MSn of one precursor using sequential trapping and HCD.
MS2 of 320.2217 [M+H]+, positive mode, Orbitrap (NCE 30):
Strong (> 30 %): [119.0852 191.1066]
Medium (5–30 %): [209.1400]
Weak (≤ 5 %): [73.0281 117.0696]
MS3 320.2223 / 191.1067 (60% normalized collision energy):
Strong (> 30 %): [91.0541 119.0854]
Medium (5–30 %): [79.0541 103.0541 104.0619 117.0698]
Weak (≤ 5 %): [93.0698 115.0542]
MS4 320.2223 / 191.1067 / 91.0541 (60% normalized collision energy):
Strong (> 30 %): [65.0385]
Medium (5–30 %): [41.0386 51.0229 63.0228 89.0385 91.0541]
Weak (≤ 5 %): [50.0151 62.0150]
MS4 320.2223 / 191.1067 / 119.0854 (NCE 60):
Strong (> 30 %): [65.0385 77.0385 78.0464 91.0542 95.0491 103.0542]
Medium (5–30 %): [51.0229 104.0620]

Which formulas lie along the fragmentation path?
C19H30NO3+, minus C7H15NO gives C12H15O2+, minus C3H4O2 gives C9H11+
Question: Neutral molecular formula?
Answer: C19H29NO3
Question: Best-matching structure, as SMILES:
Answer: Cc1cc(C2OCCO2)c(C)cc1CNC1CCOC(C)(C)C1
